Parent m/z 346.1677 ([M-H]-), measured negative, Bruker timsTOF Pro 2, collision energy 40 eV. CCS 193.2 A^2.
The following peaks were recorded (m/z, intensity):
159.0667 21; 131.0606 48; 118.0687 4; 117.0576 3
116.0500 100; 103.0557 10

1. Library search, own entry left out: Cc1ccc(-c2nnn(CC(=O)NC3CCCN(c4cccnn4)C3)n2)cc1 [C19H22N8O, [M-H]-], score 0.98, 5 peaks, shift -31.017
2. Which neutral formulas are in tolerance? C20H21N5O (+1.1 ppm), C19H25NO5 (+4.9 ppm), C9H27Cl2N9O (+9.8 ppm); 41 CHNOPSFCl formulas within 10 ppm
3. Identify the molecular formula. C20H21N5O
4. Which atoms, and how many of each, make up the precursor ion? C20H20N5O-
5. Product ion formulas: 159.0667 C8H7N4-; 116.0500 C8H6N-; 103.0557 C8H7-
6. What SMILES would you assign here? Cc1ccc(-c2nnn(CC(=O)NCC3(c4ccccc4)CC3)n2)cc1
